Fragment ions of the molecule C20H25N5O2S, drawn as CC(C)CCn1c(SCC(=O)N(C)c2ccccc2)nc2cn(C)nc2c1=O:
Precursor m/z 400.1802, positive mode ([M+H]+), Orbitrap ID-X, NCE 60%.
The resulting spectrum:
m/z 108.0556|6, 136.0506|16, 154.0611|100, 166.0070|4 [C6H4N3OS+], 184.0177|4, 195.0336|27 [C7H7N4OS+], 223.0287|69 [C8H7N4O2S+]
